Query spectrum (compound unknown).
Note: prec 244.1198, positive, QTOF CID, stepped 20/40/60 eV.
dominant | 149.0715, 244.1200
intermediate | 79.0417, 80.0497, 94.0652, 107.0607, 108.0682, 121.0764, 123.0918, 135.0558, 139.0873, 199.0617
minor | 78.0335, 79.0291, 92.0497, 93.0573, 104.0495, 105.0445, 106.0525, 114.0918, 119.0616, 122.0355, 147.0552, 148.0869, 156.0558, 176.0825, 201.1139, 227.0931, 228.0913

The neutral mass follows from [M+H]+ as 244.1198 - 1.0073 = 243.1125 Da.
Candidates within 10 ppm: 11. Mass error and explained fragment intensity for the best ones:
C12H13N5O +2.1 ppm, 99%
C9H14FN5O2 -2.6 ppm, 93%
C10H18N3O2P -4.7 ppm, 92%
C11H18ClN3O -5.4 ppm, 48%
C6H15F2N5O3 -7.3 ppm, 69%
Highest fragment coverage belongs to C12H13N5O, which deviates by +2.1 ppm and has RDBE 9.
Here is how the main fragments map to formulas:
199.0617 C10H7N4O+, loss of dimethylamine or ethylamine (C2H7N)
149.0715 C8H9N2O+, loss of C4H5N3
135.0558 C7H7N2O+, loss of C5H7N3
123.0918 C7H11N2+, loss of C5H3N3O
121.0764 C7H9N2+, loss of C5H5N3O
108.0682 C6H8N2+, loss of C6H6N3O
107.0607 C6H7N2+, loss of C6H7N3O
80.0497 C5H6N+, loss of C7H8N4O
79.0417 C5H5N+, loss of C7H9N4O
Structural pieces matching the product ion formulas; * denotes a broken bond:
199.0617 *c1ccc(C(=O)Nc2cnccn2)cn1
149.0715 *C(=O)c1ccc(N(C)C)nc1
123.0918 *c1ccc(N(C)C)nc1
121.0764 *c1ccc(N(C)C)nc1
Verdict: CN(C)c1ccc(C(=O)Nc2cnccn2)cn1 (formula C12H13N5O).
